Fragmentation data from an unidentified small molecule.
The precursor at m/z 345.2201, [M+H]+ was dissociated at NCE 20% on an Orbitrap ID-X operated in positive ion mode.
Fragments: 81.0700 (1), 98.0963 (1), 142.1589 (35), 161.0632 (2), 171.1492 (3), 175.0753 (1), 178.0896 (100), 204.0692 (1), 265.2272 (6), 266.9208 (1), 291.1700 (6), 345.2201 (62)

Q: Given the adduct [M+H]+, what is the neutral mass? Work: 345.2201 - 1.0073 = 344.2128 Da.
12 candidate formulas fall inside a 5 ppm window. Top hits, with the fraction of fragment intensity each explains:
C17H32N2O3S -1.6 ppm, 95%
C15H26F2N6O -2.3 ppm, 91%
C10H29FN8O2S +2.9 ppm, 89%
The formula C17H32N2O3S best accounts for the observed fragments, at -1.6 ppm and RDBE 3.
Fragment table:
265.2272 C16H29N2O+, loss of CH4O2S
178.0896 C7H16NO2S+, loss of C10H17NO
142.1589 C9H20N+, loss of C8H13NO3S
Spectrum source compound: CC1CCCCC1CCNC(=O)NC1CCCC(S(C)(=O)=O)C1, C17H32N2O3S.
